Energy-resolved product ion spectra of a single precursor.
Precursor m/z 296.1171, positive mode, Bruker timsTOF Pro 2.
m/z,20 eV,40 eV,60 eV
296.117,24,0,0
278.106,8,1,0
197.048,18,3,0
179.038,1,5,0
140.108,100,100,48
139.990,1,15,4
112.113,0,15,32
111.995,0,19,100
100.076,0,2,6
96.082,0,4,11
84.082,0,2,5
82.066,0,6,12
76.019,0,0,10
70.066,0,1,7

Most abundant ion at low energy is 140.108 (C8H14NO+); at high energy it is 111.995 (C5H3ClN+).
Identify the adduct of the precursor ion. [M+H]+
Assigned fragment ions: 197.048 C9H10ClN2O+, 140.108 C8H14NO+, 139.990 C6H3ClNO+, 112.113 C7H14N+, 111.995 C5H3ClN+, 96.082 C6H10N+, 82.066 C5H8N+, 76.019 C5H2N+
Formula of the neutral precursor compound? C14H18ClN3O2
Please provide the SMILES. C1CCN(C(C)CNC(=O)c2ccc(Cl)cn2)C(=O)C1
